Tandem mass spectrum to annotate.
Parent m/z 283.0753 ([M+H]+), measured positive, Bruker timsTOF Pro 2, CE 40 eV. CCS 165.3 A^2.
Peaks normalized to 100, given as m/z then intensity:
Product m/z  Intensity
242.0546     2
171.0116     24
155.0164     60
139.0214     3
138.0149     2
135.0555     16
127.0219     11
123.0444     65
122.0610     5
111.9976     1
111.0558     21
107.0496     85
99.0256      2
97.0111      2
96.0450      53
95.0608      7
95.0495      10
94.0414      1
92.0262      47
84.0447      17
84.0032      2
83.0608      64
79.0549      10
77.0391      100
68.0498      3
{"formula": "C12H14N2O4S", "smiles": "COc1ccc(S(=O)(=O)NCc2ocnc2C)cc1"}
